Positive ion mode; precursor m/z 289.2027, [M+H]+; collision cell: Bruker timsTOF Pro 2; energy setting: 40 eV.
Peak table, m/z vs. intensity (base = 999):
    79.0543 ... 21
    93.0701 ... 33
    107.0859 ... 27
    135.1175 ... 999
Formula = C16H24N4O
Smiles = CN(Cc1ncnn1C)C(=O)C12CC3CC(CC(C3)C1)C2
